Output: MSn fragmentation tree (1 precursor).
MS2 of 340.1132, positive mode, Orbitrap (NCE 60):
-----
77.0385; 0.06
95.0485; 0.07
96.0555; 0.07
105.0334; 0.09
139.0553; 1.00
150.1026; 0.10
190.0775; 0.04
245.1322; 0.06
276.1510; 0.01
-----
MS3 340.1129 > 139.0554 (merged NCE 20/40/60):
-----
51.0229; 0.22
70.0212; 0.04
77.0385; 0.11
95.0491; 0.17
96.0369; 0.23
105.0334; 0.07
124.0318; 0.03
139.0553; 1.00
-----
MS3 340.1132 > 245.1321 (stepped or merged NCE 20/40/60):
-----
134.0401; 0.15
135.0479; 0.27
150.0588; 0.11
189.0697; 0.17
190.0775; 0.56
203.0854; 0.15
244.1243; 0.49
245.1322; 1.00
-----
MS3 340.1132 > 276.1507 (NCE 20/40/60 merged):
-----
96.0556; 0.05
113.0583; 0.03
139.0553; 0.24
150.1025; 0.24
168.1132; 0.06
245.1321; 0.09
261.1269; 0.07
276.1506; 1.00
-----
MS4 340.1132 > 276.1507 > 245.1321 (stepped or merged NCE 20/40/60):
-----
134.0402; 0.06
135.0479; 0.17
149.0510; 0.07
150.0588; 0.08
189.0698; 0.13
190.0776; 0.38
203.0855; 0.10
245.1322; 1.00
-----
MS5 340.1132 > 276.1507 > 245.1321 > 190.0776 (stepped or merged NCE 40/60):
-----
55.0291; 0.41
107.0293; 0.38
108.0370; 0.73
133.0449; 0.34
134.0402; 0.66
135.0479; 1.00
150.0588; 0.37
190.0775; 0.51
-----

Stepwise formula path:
C15H19FN3O3S+ -(C7H11N3O2S)-> C8H8FO+
Adduct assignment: [M+H]+
Formula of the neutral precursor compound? C15H18FN3O3S
Inferred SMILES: COc1ccc(CS(=O)(=O)c2nnc3n2CCCCC3)cc1F
